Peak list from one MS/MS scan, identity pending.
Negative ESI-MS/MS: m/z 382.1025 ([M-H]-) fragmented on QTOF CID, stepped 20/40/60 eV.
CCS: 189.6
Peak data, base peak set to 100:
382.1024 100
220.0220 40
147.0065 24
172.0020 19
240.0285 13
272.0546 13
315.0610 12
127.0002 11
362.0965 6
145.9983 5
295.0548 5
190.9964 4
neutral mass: 383.1093
precursor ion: C17H15F3N3O4-
fragments: 220.0220 C11H4F2NO2-, 172.0020 C7HF3NO-, 147.0065 C6H2F3O-
formula: C17H16F3N3O4
rdbe: 10
groups: amide, phenol, methoxy, benzene ring, pyrrolidine, aryl fluoride
smiles: C1(c2nc(C3CC3)no2)CC(OC)CN1C(=O)c1cc(F)c(F)c(O)c1F
